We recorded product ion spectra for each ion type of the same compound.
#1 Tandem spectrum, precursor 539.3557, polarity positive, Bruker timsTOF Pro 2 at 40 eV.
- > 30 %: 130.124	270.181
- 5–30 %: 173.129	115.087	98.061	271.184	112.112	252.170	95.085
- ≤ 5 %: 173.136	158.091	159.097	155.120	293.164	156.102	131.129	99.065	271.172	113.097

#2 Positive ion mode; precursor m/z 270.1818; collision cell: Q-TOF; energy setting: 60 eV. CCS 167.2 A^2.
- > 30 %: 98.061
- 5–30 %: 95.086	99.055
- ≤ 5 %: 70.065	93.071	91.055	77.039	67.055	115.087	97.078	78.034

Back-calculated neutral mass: 269.1742 from 539.3557 as [2M+H]+, 269.1745 from 270.1818 as [M+H]+.
{"formula": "C13H23N3O3", "fragments": "from the [M+H]+ precursor, 99.055 C4H7N2O+; 98.061 C5H8NO+; 95.086 C7H11+; 93.071 C7H9+; 70.065 C4H8N+", "smiles": "C1(CNC(=O)NC2CC(=O)N(C)C2)CCC(C)(C)O1"}
